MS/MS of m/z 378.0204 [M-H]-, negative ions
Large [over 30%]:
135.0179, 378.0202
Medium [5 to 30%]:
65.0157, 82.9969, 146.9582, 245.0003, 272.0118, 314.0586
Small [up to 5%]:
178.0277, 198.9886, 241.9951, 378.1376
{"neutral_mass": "379.0272", "formula": "C13H12F3N3O3S2", "rdbe": "8", "smiles": "CC1CC(NC(=O)c2cc(C(F)(F)F)n[nH]2)c2ccsc2S1(=O)=O", "instrument": "Bruker timsTOF Pro 2", "collision_energy": "stepped 20/40/60 eV", "ccs": "182.8"}
